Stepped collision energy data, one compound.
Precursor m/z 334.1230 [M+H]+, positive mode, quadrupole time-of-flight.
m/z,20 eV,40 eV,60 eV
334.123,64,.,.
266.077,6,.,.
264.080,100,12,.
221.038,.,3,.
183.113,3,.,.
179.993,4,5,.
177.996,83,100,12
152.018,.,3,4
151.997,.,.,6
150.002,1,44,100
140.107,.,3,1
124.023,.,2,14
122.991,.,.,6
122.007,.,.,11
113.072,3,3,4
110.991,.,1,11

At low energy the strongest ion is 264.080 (C12H14N3O2S+), but at high energy 150.002 (C7H4NOS+) outgrows it.
Fragmentation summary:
264.080 C12H14N3O2S+, 177.996 C8H4NO2S+, 150.002 C7H4NOS+, 124.023 C6H6NS+, 122.007 C6H4NS+
Provide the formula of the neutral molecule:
C16H19N3O3S
Elucidated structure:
CC(C)C(=O)N1CCN(C(=O)c2cnc(-c3ccco3)s2)CC1
